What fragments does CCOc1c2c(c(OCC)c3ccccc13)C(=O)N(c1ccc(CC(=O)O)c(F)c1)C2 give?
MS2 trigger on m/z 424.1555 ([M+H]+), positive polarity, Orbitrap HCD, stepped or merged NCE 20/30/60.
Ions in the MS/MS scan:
(124.056,45%) (C7H7FN+); (159.044,100%); (171.044,39%); (180.046,37%) (C9H7FNO2+); (201.091,58%) (C13H13O2+); (292.079,64%); (366.078,66%) (C20H13FNO5+); (424.157,74%) (C24H23FNO5+)
